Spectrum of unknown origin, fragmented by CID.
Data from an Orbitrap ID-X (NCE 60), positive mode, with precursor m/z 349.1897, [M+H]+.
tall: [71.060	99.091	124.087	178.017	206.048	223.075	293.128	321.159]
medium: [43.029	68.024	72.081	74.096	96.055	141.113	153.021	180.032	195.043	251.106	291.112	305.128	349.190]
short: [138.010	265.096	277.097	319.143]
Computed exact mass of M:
348.1829
Identify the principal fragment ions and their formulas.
321.159 C15H22ClN6+; 293.128 C13H18ClN6+; 72.081 C4H10N+
Name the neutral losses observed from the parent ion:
C2H4 (ethylene) to 321.159
Best-fit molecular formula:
C17H25ClN6
RDBE:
8
Deduced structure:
C(C)N(CC)c1nc(Nc2ccc(Cl)cc2)nc(N(CC)CC)n1
